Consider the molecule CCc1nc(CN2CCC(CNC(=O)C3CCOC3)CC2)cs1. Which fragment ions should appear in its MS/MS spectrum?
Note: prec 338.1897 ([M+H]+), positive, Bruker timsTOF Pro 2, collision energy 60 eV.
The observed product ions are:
**Abundant (> 30 %)** 70.996, 126.038
**Less abundant (5–30 %)** 96.082
**Low abundance (≤ 5 %)** 98.097, 110.097, 128.035
